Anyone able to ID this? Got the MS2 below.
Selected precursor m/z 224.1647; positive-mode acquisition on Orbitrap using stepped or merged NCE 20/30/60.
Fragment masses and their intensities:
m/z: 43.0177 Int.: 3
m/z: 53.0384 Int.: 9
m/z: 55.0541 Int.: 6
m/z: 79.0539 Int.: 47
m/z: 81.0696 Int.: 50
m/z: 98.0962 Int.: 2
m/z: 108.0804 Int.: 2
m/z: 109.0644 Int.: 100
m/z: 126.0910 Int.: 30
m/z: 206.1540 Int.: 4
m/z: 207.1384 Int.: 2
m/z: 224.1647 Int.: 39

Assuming [M+H-H2O]+, what neutral mass results? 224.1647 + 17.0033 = 241.1680 Da.
Formula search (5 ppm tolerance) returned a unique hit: C13H23NO3 [+0.8 ppm; RDBE 3].
Fragments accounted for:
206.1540 C13H20NO+, loss of water (H2O)
126.0910 C7H12NO+, loss of C6H10O
109.0644 C7H9O+, loss of C6H13NO
81.0696 C6H9+, loss of C7H13NO2
79.0539 C6H7+, loss of C7H15NO2
55.0541 C4H7+, loss of C9H15NO2
53.0384 C4H5+, loss of C9H17NO2
43.0177 C2H3O+, loss of C11H19NO
Annotation: CC=CC=C(C)C(=O)NC(CO)C(C)(O)CC, C13H23NO3
Stereochemistry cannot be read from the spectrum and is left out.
